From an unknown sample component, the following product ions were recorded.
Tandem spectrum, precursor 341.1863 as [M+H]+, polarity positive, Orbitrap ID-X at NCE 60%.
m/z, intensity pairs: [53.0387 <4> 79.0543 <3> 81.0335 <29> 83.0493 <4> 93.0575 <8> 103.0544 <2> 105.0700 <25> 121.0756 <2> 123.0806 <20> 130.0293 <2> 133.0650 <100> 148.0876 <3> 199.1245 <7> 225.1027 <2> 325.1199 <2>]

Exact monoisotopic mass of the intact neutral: 340.1787. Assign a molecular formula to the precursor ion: C20H25N2O3+. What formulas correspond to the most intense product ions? 133.0650 C9H9O+, 105.0700 C8H9+, 93.0575 C6H7N+, 83.0493 C5H7O+, 81.0335 C5H5O+. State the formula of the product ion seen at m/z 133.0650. C9H9O+. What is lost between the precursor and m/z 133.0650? C11H16N2O2. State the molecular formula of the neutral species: C20H24N2O3. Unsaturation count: 10. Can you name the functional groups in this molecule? amide; benzene ring; piperidine; furan. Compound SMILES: Cc1cc(C)cc(C(=O)N2CCCC(C(=O)NCc3ccco3)C2)c1. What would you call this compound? 1-(3,5-DIMETHYLBENZOYL)-N-[(FURAN-2-YL)METHYL]PIPERIDINE-3-CARBOXAMIDE.
